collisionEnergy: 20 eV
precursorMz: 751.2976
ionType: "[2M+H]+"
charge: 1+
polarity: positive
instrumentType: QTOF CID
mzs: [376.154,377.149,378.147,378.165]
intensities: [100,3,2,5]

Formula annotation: C18H22ClN5O2.
